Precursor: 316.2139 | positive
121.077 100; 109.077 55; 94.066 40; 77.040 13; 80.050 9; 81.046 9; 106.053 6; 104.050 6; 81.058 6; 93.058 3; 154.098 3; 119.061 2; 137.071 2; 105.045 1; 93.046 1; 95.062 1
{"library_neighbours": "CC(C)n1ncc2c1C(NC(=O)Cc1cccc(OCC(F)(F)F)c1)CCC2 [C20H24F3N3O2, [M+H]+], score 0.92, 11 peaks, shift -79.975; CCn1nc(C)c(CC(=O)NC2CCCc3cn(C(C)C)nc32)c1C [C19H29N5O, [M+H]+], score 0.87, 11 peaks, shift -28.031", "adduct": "[M+H]+", "candidate_formulas": "C17H25N5O (+2.3 ppm), C15H30N3O2P (-3.0 ppm), C12H25F4N5 (+6.4 ppm), C14H29N5OS (-8.4 ppm); 10 CHNOPSFCl formulas within 10 ppm", "formula": "C17H25N5O", "smiles": "n1(C(C)C)ncc2c1C(NC(=O)Cc1c(C)n[nH]c1C)CCC2", "instrument": "Bruker timsTOF Pro 2", "collision_energy": "60 eV", "ccs": "176.3"}
